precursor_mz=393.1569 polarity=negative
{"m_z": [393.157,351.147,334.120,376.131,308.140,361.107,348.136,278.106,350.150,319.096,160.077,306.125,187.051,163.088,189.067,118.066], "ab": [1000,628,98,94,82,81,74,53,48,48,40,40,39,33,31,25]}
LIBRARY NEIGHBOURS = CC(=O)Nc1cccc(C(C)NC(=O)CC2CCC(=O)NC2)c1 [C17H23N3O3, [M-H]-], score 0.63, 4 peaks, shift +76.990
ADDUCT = [M-H]-
FORMULA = C21H22N4O4
SMILES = CC(=O)N1CCc2cc(C(=O)Nc3cccc(C(=O)N(C)CC(N)=O)c3)ccc21
INSTRUMENT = Bruker timsTOF Pro 2
COLLISION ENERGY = stepped 20/40/60 eV
CCS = 202.6
